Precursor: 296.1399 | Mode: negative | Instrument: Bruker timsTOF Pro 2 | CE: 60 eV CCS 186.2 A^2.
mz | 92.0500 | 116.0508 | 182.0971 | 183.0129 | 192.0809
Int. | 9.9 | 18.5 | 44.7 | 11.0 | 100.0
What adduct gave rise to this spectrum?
[M-H]-
So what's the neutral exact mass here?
297.1477
Which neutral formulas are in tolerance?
C17H19N3O2 (-1.9 ppm), C11H24ClN3O4 (+5.5 ppm), C14H20FN3O3 (-5.7 ppm); 21 CHNOPSFCl formulas within 10 ppm
Elemental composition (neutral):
C17H19N3O2
What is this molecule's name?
1-{2-[(2-benzylphenyl)amino]acetyl}-3-methylurea
Molecular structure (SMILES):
CNC(=O)NC(=O)CNc1ccccc1Cc1ccccc1
